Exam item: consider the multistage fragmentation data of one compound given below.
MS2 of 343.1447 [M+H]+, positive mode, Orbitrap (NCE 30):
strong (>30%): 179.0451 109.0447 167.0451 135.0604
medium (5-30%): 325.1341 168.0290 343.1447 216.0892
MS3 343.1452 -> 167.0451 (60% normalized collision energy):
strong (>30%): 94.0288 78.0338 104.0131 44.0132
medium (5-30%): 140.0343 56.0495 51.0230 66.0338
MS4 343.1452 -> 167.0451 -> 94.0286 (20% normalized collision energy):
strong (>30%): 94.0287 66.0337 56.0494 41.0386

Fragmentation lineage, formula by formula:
C19H20FN2O3+ -(C12H13F)-> C7H7N2O3+ -(C2H3NO2)-> C5H4NO+
1. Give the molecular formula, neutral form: C19H19FN2O3
2. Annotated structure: O=C(O)c1cccc(C(=O)N2CCCCC2Cc2ccc(F)cc2)n1
